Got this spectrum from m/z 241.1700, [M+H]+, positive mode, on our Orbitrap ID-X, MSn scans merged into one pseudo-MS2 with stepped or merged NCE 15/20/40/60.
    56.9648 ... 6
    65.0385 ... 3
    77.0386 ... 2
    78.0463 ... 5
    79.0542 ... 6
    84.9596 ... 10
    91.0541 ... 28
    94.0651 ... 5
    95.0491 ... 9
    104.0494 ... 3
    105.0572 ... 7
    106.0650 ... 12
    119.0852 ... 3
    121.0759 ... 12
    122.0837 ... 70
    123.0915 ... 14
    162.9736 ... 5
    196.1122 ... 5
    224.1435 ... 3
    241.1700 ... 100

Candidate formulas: C16H20N2 (+0.3 ppm), C6H18F2N8 (+2.0 ppm), C13H21FN2O (-4.4 ppm)
What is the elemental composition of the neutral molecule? C16H20N2
SMILES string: Cc1ccc(NCCCc2ccccc2)c(N)c1
Compound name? JSH-23
